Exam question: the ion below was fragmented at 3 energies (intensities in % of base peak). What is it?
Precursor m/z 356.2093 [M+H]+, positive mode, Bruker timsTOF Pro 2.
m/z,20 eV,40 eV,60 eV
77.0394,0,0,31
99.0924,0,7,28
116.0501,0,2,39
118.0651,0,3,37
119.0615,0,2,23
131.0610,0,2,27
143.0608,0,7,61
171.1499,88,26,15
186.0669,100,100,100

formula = C19H25N5O2
smiles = O=C(Nc1ccn(-c2ccccc2)n1)N1CCN(CC2CCOC2)CC1
